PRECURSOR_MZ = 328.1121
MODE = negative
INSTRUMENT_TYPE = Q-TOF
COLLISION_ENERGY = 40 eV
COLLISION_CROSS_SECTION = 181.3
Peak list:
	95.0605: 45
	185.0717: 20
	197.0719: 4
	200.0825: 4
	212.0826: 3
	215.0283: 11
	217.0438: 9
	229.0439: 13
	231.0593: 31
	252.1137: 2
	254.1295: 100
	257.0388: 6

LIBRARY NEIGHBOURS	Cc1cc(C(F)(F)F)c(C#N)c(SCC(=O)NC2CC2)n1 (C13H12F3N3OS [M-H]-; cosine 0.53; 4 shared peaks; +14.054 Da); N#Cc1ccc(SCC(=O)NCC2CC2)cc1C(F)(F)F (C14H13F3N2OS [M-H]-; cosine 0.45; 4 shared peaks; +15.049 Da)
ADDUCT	[M-H]-
CANDIDATE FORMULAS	C17H19N3O2S (-1.3 ppm), C12H22F2NO5P (-3.0 ppm), C12H14F3N7O (-5.5 ppm); 53 CHNOPSFCl formulas within 10 ppm
FORMULA	C17H19N3O2S
SMILES	Cc1c(-c2ccccc2)[nH]c(SCC(=O)NCC2CC2)nc1=O
